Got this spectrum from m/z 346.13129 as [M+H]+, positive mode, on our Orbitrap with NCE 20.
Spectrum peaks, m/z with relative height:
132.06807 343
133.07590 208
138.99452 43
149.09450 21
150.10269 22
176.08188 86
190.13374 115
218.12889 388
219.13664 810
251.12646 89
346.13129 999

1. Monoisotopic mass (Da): 345.1244
2. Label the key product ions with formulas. 218.12889 C12H16N3O+; 133.07590 C8H9N2+; 132.06807 C8H8N2+
3. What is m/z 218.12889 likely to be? C12H16N3O+
4. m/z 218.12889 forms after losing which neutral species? C6H5ClO
5. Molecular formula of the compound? C18H20ClN3O2
6. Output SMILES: O(c1ccc(Cl)cc1)C(C)(C)C(=O)NC1CN(c2ccccn2)C1
